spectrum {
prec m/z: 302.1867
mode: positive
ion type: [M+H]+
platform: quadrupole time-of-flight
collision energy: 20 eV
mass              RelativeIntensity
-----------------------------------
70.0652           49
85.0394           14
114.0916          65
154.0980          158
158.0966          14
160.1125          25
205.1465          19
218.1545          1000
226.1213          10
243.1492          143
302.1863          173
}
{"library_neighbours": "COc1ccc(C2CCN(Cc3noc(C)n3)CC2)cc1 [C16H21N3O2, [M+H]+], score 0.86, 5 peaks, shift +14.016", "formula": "C17H23N3O2", "smiles": "Cc1ccc(C)c(C2CN(Cc3nnc(C)o3)C(C)CO2)c1"}
